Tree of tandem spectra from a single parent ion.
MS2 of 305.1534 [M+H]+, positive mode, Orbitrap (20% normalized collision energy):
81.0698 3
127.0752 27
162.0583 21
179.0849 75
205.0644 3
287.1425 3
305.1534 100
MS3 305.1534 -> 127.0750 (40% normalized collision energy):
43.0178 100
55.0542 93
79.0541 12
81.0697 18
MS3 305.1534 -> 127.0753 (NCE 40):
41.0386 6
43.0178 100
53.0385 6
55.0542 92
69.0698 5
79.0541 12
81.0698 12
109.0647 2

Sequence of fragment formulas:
C13H25N2O4S+ -(C6H14N2O2S)-> C7H11O2+
C13H25N2O4S+ -(C6H14N2O2S)-> C7H11O2+
FORMULA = C13H24N2O4S
SMILES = CC1CC(C(=O)NC2CCCN(S(C)(=O)=O)C2)CCO1
